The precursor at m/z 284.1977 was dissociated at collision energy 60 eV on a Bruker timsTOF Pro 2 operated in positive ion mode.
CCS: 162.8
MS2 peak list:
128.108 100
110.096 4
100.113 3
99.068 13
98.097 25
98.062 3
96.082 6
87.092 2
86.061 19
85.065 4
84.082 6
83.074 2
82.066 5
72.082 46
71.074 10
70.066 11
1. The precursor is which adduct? [M+H]+
2. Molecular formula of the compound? C14H25N3O3
3. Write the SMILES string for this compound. CC(=O)N1CCN(C(=O)CN2CCOCC(C)C2)CC1
